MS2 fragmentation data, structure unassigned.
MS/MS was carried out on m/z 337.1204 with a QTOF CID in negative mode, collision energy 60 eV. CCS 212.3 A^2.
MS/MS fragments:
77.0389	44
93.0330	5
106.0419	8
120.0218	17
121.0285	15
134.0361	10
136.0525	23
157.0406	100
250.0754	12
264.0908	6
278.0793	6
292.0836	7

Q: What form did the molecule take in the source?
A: [M-H]-
Q: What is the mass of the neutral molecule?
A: 338.1267
Q: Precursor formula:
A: C19H17N2O4-
Q: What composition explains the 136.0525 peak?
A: C8H8O2-
Q: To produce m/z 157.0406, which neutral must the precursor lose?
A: C10H12O3
Q: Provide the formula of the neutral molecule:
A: C19H18N2O4
Q: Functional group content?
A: amide; methoxy; benzene ring
Q: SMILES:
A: COc1cc(C(=O)Nc2ccc(-c3cnco3)cc2)cc(OC)c1C
